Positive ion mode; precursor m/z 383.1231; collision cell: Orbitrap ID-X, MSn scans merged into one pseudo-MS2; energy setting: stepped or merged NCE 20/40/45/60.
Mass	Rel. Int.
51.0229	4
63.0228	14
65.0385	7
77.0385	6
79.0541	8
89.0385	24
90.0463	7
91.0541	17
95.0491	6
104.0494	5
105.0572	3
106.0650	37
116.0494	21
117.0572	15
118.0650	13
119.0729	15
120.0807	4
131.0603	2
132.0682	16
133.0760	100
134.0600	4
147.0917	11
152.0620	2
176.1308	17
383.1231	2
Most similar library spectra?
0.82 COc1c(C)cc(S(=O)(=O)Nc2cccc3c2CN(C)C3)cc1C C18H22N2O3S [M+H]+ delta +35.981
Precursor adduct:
[M+H]+
Neutral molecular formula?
C18H20F2N2O3S
Peak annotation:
133.0760 C8H9N2+, 106.0650 C7H8N+, 89.0385 C7H5+
Deduced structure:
CCCN1Cc2cccc(NS(=O)(=O)c3ccccc3OC(F)F)c2C1
